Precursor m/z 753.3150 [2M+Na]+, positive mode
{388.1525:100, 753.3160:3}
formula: C22H23NO4
fragments: 388.1525 C22H23NNaO4+
instrument: Bruker timsTOF Pro 2
collision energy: 20 eV
ccs: 274.4
